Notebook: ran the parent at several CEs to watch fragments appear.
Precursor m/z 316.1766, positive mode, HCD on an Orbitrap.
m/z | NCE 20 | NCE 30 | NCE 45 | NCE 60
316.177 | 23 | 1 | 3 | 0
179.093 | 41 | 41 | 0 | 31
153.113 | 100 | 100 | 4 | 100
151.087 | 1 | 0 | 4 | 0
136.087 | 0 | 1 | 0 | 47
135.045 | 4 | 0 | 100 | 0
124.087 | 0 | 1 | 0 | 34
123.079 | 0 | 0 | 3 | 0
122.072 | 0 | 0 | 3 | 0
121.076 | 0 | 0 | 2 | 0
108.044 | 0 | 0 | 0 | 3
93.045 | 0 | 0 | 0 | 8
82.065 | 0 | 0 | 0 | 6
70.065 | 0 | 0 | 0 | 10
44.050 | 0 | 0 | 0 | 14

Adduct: [M+H]+
Fragments: 179.093 C8H11N4O+; 153.113 C7H13N4+; 136.087 C7H10N3+; 135.045 C8H7O2+; 124.087 C6H10N3+; 44.050 C2H6N+
Formula: C16H21N5O2
Smiles: n1c(N(C)C)ccnc1CNC(=O)Nc1ccc(OCC)cc1
